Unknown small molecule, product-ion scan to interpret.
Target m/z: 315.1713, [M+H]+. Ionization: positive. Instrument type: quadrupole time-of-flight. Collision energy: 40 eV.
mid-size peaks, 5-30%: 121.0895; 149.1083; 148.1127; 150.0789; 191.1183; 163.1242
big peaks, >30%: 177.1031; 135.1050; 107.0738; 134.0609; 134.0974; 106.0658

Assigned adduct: [M+H]+. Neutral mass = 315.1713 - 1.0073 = 314.1640 Da.
Filtering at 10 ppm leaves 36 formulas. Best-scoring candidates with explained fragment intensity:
C15H23FN2O4 -0.5 ppm, 100%
C11H22N8OS +0.9 ppm, 100%
C18H22N2O3 +3.1 ppm, 100%
C13H23ClN6O +5.8 ppm, 100%
Result: C18H22N2O3 (+3.1 ppm, RDBE 9). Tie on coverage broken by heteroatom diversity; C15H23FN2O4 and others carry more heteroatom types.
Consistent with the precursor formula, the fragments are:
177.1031 C10H13N2O+, loss of C8H10O2
135.1050 C9H13N+, loss of C9H10NO3
134.0974 C9H12N+, loss of C9H11NO3
134.0609 C8H8NO+, loss of C10H15NO2
121.0895 C8H11N+, loss of C10H12NO3
107.0738 C7H9N+, loss of C11H14NO3
106.0658 C7H8N+, loss of C11H15NO3
Give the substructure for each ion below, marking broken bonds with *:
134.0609 *C(=O)c1ccc(C)nc1C
107.0738 *c1ccc(C)nc1C
106.0658 *c1ccc(C)nc1C
Final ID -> COc1ccccc1OC(C)CNC(=O)c1ccc(C)nc1C | C18H22N2O3
